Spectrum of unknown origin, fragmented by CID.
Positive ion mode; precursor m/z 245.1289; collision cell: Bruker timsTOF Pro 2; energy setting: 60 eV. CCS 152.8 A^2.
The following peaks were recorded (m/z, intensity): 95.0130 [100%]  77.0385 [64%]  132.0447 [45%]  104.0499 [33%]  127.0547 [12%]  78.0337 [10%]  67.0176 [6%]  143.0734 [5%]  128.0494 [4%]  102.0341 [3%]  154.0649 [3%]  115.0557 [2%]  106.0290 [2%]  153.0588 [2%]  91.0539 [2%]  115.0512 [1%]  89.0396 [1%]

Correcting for [M+H]+, the parent compound comes out at 245.1289 - 1.0073 = 244.1216 Da.
Note: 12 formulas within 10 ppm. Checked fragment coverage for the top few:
C14H16N2O2 +1.8 ppm, 97%
C11H17FN2O3 -2.9 ppm, 62%
C7H13FN8O +8.1 ppm, 64%
The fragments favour C14H16N2O2 (+1.8 ppm; RDBE 8).
Can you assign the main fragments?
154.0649 C11H8N+, loss of C3H9NO2
143.0734 C10H9N+, loss of C4H8NO2
132.0447 C8H6NO+, loss of C6H11NO
104.0499 C7H6N+, loss of C7H11NO2
102.0341 C7H4N+, loss of C7H13NO2
95.0130 C5H3O2+, loss of C9H14N2
77.0385 C6H5+, loss of C8H12N2O2; phenyl
67.0176 C4H3O+, loss of C10H14N2O
It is N-{2-[(dimethylamino)methyl]phenyl}furan-3-carboxamide, C14H16N2O2; SMILES string CN(C)Cc1ccccc1NC(=O)c1ccoc1.
